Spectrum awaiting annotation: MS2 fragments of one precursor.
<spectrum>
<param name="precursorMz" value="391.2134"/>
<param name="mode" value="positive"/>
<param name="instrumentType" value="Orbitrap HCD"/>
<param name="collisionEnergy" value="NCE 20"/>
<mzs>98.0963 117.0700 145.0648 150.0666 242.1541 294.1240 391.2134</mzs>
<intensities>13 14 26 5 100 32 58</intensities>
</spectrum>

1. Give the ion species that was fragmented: [M+H]+
2. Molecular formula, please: C23H26N4O2
3. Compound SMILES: Cc1cn2nc(OCC3CCN(C(=O)C4(c5ccccc5)CC4)CC3)ccc2n1
